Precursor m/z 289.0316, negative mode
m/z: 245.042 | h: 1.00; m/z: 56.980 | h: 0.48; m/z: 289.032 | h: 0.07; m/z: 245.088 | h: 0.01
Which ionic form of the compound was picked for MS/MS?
[M-H]-
What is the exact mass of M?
290.0395
Which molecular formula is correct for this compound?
C10H14N2O4S2
Peak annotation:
245.042 C9H13N2O2S2-
Which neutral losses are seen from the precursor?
CO2 (carbon dioxide) to 245.042
Rings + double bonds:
5
Please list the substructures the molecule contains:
carboxylic acid; sulfonamide; piperidine; thiazole
Write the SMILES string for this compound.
CS(=O)(=O)N1CCC(c2ncc(C(=O)O)s2)CC1
Instrument:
Orbitrap ID-X
Collision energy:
NCE 20
